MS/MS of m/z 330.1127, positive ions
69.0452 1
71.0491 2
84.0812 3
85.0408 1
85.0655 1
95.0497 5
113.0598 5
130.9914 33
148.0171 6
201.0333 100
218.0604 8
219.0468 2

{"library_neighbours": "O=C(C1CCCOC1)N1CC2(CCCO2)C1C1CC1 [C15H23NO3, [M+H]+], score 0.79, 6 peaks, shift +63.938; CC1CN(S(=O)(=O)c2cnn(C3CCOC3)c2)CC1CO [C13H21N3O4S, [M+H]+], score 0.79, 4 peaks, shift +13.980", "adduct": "[M+H]+", "candidate_formulas": "C14H21ClN3O2P (-1.7 ppm), C8H18Cl2FN9 (+2.4 ppm), C13H19N3O5S (+2.7 ppm), C12H21ClFNO6 (+3.9 ppm); 62 CHNOPSFCl formulas within 10 ppm", "formula": "C13H19N3O5S", "groups": "carboxylic acid, sulfonamide, pyrazole", "smiles": "C=C(C)CC(NS(=O)(=O)c1cnn(C2CCOC2)c1)C(=O)O", "name": "4-methyl-2-[1-(oxolan-3-yl)-1H-pyrazole-4-sulfonamido]pent-4-enoic acid", "instrument": "Bruker timsTOF Pro 2", "collision_energy": "40 eV", "ccs": "175.3"}
